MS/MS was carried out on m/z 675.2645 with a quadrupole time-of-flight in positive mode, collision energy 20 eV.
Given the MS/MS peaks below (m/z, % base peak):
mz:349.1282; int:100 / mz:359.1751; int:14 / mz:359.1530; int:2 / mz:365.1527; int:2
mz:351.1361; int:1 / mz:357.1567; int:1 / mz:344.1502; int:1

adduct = [2M+Na]+
neutral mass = 326.1379
formula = C17H18N4O3
